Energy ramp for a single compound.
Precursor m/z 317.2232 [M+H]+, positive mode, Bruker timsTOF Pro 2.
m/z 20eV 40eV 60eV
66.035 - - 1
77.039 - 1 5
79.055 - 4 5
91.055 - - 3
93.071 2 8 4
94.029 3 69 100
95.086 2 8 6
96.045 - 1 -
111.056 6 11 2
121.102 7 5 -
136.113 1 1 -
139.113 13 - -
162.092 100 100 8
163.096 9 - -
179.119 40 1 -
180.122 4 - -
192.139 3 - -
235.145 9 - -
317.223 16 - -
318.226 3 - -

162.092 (C10H12NO+) dominates at low energy and 94.029 (C5H4NO+) at high energy.
Q: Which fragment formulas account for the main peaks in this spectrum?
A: 179.119 C10H15N2O+, 162.092 C10H12NO+, 139.113 C9H15O+, 111.056 C5H7N2O+, 94.029 C5H4NO+
Q: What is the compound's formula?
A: C19H28N2O2
Q: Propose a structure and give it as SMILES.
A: O=C(NC1CCOC2(CCCC2)C1)c1cccn1C1CCCC1
